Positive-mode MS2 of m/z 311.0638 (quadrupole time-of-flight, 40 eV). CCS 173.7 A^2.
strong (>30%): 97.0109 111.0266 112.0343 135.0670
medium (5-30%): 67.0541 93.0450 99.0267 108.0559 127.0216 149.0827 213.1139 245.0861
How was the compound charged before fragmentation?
[M+H]+
Ion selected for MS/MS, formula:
C12H15N4O2S2+
Deduce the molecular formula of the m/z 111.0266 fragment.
C6H7S+
Formula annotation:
C12H14N4O2S2
Count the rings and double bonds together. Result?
8
Can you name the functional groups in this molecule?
aniline nitrogen; nitrile; sulfonamide; thiophene; pyrazole
Compound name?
N-(4-cyano-1,5-dimethyl-1H-pyrazol-3-yl)-4,5-dimethylthiophene-2-sulfonamide
In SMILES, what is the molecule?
Cc1cc(S(=O)(=O)Nc2nn(C)c(C)c2C#N)sc1C
